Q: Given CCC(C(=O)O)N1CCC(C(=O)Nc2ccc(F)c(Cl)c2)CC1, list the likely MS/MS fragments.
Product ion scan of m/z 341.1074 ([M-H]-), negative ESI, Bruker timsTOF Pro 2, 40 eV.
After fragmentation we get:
#m/z	relative abundance [%]	label
144.0020	100	C6H4ClFN-
255.0714	96	C12H13ClFN2O-
297.1189	48	C15H19ClFN2O-
241.1347	5	C15H17N2O-
295.1029	3	C15H17ClFN2O-
261.1419	2	C15H18FN2O-
